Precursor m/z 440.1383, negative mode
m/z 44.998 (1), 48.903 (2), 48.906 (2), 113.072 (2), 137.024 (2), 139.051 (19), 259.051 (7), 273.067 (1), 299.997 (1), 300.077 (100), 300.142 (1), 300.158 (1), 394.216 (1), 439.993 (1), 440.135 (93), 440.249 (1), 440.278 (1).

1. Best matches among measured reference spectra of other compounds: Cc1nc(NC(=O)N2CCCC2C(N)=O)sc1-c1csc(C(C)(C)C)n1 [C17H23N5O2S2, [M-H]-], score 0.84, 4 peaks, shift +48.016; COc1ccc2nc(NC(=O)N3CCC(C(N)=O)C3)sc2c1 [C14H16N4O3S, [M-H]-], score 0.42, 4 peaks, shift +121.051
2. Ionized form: [M-H]-
3. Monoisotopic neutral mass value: 441.1446
4. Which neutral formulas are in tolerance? C15H25ClF5N3O4 (+0.5 ppm), C19H22F3N5O2S (+2.1 ppm), C19H17F2N9O2 (-4.0 ppm), C12H26ClF2N5O8 (+4.0 ppm); 105 CHNOPSFCl formulas within 5 ppm
5. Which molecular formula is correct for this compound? C19H22F3N5O2S
6. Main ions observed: 139.051 C6H7N2O2-
7. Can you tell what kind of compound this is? Organic acids and derivatives > Carboxylic acids and derivatives > Amino acids, peptides, and analogues
8. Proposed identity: alpelisib
9. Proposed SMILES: Cc1nc(NC(=O)N2CCCC2C(N)=O)sc1-c1ccnc(C(C)(C)C(F)(F)F)c1
10. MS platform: Orbitrap ID-X
11. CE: NCE 20
